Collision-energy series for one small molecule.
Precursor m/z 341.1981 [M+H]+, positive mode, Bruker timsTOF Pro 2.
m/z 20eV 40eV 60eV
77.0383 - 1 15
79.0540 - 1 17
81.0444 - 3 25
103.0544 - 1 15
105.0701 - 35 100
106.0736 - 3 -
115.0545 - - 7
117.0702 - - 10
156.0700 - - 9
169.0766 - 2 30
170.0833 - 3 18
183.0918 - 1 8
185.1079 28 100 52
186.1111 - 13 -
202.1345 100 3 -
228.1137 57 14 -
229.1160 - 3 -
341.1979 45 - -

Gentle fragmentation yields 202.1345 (C12H16N3+) as the main ion, while stronger fragmentation makes 105.0701 (C8H9+) the main ion.
1. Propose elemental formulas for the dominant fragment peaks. 228.1137 C13H14N3O+, 202.1345 C12H16N3+, 185.1079 C12H13N2+, 170.0833 C11H10N2+, 169.0766 C11H9N2+, 105.0701 C8H9+, 103.0544 C8H7+, 81.0444 C4H5N2+
2. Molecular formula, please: C19H24N4O2
3. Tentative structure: C(=O)(NCc1nccn1CCc1ccccc1)NC1CC2CCC1O2
